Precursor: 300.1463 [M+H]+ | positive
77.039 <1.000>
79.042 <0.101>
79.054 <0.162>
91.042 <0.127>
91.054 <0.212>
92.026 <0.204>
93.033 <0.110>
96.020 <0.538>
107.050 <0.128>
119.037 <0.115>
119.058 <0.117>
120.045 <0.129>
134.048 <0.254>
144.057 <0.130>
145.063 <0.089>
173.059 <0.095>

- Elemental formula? C15H17N5O2
- Contained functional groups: methoxy; benzene ring
- Any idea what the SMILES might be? COc1ccccc1-c1noc(-c2cn(C(C)(C)C)nn2)n1
- Instrument: Bruker timsTOF Pro 2
- CE: 60 eV
- CCS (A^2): 170.9
